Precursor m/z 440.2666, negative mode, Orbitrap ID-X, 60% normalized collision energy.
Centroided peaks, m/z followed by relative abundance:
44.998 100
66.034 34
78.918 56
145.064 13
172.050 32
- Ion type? [M+HCOO]-
- Formulas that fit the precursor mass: C23H33N5O (-0.3 ppm), C15H35ClFN9 (-1.0 ppm), C21H38N3O2P (-4.5 ppm); 12 CHNOPSFCl formulas within 5 ppm
- Proposed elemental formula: C23H33N5O
- Connectivity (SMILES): Cc1nc2cc(NC(=O)C(CC(C)C)n3cccc3)ccc2n1CCCN(C)C
